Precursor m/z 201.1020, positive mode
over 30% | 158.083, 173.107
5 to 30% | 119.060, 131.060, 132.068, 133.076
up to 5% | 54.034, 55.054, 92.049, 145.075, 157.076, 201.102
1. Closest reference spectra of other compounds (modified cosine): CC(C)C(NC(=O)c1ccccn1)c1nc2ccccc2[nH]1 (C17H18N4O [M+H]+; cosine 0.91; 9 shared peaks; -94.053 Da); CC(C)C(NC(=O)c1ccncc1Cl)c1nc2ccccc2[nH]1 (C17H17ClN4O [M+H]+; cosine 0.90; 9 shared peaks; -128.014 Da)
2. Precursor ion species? [M+H-H2O]+
3. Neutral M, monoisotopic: 218.1055
4. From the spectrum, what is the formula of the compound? C12H14N2O2
5. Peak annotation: 173.107 C11H13N2+; 158.083 C10H10N2+; 131.060 C8H7N2+
6. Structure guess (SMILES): CC(C)(Cc1nc2ccccc2[nH]1)C(=O)O
7. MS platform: Orbitrap ID-X
8. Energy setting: NCE 45
